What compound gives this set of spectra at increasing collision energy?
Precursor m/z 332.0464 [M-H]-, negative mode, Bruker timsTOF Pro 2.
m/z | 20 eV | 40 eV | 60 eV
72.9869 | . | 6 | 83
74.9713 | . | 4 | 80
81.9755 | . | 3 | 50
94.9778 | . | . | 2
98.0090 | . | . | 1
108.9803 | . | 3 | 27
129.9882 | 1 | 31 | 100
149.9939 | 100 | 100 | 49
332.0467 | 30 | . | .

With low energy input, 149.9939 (C3H2F2N3S-) is the prominent product ion; with high energy input, 129.9882 (C3HFN3S-) is.
{"fragments": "149.9939 C3H2F2N3S-; 129.9882 C3HFN3S-; 81.9755 C3NS-", "formula": "C11H13F2N5OS2", "smiles": "Cc1cnc(C(C)(C)NC(=O)Nc2nnc(C(F)F)s2)s1"}
